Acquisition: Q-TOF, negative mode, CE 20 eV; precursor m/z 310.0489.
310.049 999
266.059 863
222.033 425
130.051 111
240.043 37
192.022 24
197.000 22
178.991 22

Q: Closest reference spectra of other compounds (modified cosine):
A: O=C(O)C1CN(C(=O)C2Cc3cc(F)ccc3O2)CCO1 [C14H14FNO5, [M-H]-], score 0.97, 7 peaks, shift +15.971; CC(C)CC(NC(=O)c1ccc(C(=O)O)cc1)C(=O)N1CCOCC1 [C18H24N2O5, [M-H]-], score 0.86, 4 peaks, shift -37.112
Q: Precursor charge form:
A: [M-H]-
Q: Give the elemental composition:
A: C14H14ClNO5
Q: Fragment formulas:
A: 266.059 C13H13ClNO3-; 240.043 C11H11ClNO3-; 222.033 C11H9ClNO2-; 130.051 C5H8NO3-
Q: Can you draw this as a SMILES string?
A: O=C(O)C1CN(C(=O)C2Cc3cc(Cl)ccc3O2)CCO1
